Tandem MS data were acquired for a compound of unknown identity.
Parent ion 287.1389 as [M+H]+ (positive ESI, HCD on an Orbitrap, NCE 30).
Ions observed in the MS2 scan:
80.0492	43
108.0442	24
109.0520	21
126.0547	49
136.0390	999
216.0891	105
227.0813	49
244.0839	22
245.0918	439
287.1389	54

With [M+H]+ as the ion type, we get M = 287.1389 - 1.0073 = 286.1316.
16 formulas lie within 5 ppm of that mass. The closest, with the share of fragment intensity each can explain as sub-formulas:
C16H18N2O3 -0.4 ppm, 100%
C9H18N8OS -2.8 ppm, 39%
C10H19N6O2P +3.2 ppm, 74%
C13H19FN2O4 -4.4 ppm, 65%
C9H15FN8O2 +5.0 ppm, 74%
Selected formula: C16H18N2O3 (error -0.4 ppm, RDBE 9).
Taking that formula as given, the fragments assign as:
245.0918 C13H13N2O3+, loss of propene (C3H6)
227.0813 C13H11N2O2+, loss of C3H8O
216.0891 C12H12N2O2+, loss of C4H7O
136.0390 C7H6NO2+, loss of C9H13NO
80.0492 C5H6N+, loss of C11H13NO3
Structural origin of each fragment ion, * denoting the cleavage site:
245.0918 *Oc1ccccc1NC(=O)c1ccn(C)c(=O)c1
227.0813 *c1ccccc1NC(=O)c1ccn(C)c(=O)c1
136.0390 *C(=O)c1ccn(C)c(=O)c1
Best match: CC(C)Oc1ccccc1NC(=O)c1ccn(C)c(=O)c1 [C16H18N2O3]
Alternative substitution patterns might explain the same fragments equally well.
